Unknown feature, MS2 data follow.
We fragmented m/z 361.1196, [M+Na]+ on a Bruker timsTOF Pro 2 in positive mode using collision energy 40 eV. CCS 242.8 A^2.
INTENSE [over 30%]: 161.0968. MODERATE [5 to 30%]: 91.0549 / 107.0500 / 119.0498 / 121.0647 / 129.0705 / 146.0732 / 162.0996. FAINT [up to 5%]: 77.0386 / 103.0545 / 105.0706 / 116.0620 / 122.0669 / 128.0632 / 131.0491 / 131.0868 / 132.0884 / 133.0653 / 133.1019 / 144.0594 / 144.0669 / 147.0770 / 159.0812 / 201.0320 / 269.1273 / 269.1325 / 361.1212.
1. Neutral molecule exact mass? 338.1300
2. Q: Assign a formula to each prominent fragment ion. 161.0968 C11H13O+; 146.0732 C10H10O+; 91.0549 C7H7+
3. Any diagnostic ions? 91.0549 = benzyl/tropylium
4. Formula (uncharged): C16H22N2O4S
5. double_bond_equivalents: 7
6. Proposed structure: COc1ccc(C(NC(=O)CN2CCCS2(=O)=O)C2CC2)cc1
